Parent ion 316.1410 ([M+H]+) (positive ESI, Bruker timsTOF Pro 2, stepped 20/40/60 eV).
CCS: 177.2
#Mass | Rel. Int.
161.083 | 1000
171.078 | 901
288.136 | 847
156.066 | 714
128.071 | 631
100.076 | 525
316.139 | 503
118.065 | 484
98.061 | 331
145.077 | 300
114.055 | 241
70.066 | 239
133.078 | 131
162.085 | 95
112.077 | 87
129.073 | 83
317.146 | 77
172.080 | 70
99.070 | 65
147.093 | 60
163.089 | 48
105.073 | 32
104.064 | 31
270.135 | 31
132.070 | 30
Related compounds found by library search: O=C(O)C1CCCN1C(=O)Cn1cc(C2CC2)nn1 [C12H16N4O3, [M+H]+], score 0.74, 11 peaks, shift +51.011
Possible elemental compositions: C15H17N5O3 (+1.9 ppm), C12H24ClF2N3S (-3.3 ppm), C11H21F3N3O2P (+4.4 ppm), C9H19F2N5O5 (-5.4 ppm), C14H21NO7 (+6.1 ppm); 36 CHNOPSFCl formulas within 10 ppm
What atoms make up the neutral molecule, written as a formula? C15H17N5O3
Product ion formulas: 161.083 C8H9N4+; 156.066 C7H10NO3+; 128.071 C6H10NO2+
Best-matching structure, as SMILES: Cc1ccc(-c2nnn(CC(=O)N3CCCC3C(=O)O)n2)cc1
